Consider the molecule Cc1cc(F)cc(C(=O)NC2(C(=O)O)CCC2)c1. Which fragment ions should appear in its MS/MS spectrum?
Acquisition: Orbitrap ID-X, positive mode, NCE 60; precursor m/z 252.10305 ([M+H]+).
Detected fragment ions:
m/z,RA,Ion
109.04519,1.000,C7H6F+
137.04040,0.630,C8H6FO+
127.05589,0.338,
83.02938,0.116,
70.06528,0.099,C4H8N+
42.03397,0.029,C2H4N+
